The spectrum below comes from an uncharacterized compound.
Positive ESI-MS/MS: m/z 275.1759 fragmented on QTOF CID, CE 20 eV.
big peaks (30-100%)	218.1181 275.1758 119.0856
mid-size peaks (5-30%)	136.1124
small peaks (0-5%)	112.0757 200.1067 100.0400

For [M+H]+ the neutral molecule weighs 275.1759 - 1.0073 = 274.1686.
The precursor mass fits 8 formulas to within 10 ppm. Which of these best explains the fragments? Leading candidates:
C9H22N8S -0.7 ppm, 94%
C16H22N2O2 +1.8 ppm, 100%
C13H23FN2O3 -2.4 ppm, 9%
C9H19FN8O +7.4 ppm, 32%
The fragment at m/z 100.0400 argues against C9H22N8S, since only C16H22N2O2 gives a fit, namely C4H6NO2+.
With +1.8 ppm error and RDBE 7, C16H22N2O2 fits the fragments better than the alternatives.
Working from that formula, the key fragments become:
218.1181 C13H16NO2+, loss of C3H7N
136.1124 C9H14N+, loss of C7H9NO2
119.0856 C9H11+, loss of C7H12N2O2
112.0757 C6H10NO+, loss of C10H13NO
Fragment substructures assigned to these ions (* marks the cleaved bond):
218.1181 *C(=O)CC(*)C(=O)NCCc1cccc(C)c1
136.1124 *NCCc1cccc(C)c1
119.0856 *CCc1cccc(C)c1
112.0757 *C1CC(=O)N(CC)C1
Confirmed: CCN1CC(C(=O)NCCc2cccc(C)c2)CC1=O (C16H22N2O2).
